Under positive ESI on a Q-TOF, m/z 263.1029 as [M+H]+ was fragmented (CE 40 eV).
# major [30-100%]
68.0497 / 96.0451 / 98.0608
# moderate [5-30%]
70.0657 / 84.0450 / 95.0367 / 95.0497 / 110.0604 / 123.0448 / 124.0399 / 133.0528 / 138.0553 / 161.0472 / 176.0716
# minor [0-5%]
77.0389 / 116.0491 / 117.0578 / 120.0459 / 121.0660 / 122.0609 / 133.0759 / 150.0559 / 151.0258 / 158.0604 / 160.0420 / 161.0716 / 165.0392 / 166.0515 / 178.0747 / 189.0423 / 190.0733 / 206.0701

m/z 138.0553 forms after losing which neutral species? C6H7NO2. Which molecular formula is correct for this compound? C13H14N2O4. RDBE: 8. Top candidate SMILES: COc1ccc(O)c(NC(=O)c2oc(C)nc2C)c1.
